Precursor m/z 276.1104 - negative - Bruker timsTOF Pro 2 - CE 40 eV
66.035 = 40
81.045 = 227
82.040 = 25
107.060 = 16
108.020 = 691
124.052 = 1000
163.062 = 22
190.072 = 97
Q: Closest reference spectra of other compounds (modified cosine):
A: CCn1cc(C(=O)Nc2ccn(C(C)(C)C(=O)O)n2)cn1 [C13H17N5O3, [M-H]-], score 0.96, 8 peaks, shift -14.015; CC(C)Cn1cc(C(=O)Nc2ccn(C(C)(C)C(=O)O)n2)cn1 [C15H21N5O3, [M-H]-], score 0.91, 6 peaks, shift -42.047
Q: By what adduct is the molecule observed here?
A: [M-H]-
Q: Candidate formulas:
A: C12H15N5O3 (+0.7 ppm), C9H16FN5O4 (-3.4 ppm), C8H19F3N3O2P (+3.5 ppm), C12H18ClF2N3 (+7.0 ppm); 16 CHNOPSFCl formulas within 10 ppm
Q: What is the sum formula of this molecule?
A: C12H15N5O3
Q: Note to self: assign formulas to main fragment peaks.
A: 190.072 C8H8N5O-, 124.052 C5H6N3O-, 108.020 C4H2N3O-, 81.045 C4H5N2-, 66.035 C4H4N-
Q: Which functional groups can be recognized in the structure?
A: carboxylic acid; amide; pyrazole
Q: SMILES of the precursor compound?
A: Cn1cc(C(=O)Nc2ccn(C(C)(C)C(=O)O)n2)cn1
